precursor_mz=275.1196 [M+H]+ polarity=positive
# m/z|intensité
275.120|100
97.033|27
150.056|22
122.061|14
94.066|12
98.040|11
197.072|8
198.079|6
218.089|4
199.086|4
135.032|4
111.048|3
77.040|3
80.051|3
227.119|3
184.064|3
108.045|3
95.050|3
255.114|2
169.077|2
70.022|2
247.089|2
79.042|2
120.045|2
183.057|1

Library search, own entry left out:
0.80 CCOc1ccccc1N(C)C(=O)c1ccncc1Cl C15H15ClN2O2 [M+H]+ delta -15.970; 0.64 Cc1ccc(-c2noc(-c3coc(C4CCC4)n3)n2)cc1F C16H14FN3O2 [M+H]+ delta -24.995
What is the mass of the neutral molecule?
274.1118
Formulas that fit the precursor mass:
C15H15FN2O2 (+2.1 ppm), C12H19ClF4 (+4.3 ppm), C10H21F2O4P (-8.1 ppm); 24 CHNOPSFCl formulas within 10 ppm
Anyone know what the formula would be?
C15H15FN2O2
Fragment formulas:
150.056 C8H8NO2+; 122.061 C7H8NO+; 97.033 C5H4FN+
Proposed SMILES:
CCOc1ccccc1N(C)C(=O)c1ccncc1F
What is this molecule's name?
N-(2-ethoxyphenyl)-3-fluoro-N-methylpyridine-4-carboxamide
Which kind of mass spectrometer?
Bruker timsTOF Pro 2
Energy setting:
stepped 20/40/60 eV
CCS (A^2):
161.1
